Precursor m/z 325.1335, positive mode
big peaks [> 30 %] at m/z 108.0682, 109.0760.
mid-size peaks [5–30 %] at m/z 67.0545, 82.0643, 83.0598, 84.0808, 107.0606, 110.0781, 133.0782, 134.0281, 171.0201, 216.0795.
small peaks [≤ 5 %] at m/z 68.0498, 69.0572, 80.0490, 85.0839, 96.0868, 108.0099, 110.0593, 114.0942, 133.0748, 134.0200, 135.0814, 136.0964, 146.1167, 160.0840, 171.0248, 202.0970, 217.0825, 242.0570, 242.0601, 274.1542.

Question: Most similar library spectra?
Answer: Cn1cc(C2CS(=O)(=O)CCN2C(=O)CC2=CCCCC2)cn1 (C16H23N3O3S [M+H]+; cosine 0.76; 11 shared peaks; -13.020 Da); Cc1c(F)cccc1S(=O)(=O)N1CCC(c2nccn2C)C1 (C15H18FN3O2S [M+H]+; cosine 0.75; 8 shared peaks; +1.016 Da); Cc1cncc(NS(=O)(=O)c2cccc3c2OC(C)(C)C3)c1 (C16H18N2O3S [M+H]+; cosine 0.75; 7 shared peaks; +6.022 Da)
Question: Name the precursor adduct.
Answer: [M+H-CH3OH]+
Question: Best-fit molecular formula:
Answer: C15H24N4O4S
Question: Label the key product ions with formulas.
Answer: 216.0795 C8H14N3O2S+, 134.0281 C4H8NO2S+, 109.0760 C6H9N2+, 108.0682 C6H8N2+, 107.0606 C6H7N2+, 84.0808 C5H10N+, 83.0598 C4H7N2+, 67.0545 C5H7+
Question: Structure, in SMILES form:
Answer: C1CS(=O)(=O)CC(c2cnn(C)c2)N1C(=O)NCC1(OC)CCC1
Question: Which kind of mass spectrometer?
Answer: Bruker timsTOF Pro 2
Question: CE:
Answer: 40 eV
Question: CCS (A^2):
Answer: 175.9
